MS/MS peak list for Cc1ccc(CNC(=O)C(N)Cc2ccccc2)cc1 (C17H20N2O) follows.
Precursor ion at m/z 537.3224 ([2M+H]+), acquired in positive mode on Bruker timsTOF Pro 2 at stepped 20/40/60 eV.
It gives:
+++ (> 30 %): 105.071 269.166 | ++ (5–30 %): 120.082 224.145 | + (≤ 5 %): 103.055
CCS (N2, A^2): 230.0
